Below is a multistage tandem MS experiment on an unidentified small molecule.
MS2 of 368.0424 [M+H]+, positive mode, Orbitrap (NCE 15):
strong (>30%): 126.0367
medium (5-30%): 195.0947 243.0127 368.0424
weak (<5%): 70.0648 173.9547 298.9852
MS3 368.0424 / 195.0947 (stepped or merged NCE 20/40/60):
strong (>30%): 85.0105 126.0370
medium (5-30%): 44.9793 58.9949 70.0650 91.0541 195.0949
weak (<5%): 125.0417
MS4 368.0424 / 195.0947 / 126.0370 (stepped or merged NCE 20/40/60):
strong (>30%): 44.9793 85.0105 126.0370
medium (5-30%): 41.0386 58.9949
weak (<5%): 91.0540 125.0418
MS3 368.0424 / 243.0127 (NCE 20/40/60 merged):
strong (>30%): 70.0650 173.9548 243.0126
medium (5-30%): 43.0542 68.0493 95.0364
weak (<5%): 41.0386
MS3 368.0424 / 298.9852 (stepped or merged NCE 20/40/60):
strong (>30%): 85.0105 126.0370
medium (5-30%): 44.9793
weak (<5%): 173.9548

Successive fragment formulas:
C15H19BrN3OS+, minus C5H4BrNO gives C10H15N2S+, minus C4H7N gives C6H8NS+
C15H19BrN3OS+, minus C6H7NS gives C9H12BrN2O+
Question: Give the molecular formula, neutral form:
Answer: C15H18BrN3OS
Question: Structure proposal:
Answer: Cc1nc(C)c(CN2CCC(Oc3ccncc3Br)C2)s1
